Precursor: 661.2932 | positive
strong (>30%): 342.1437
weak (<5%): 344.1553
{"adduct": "[2M+Na]+", "formula": "C16H21N3O4", "precursor_ion": "C32H42N6NaO8+", "instrument": "Bruker timsTOF Pro 2", "collision_energy": "40 eV", "ccs": "254.2"}
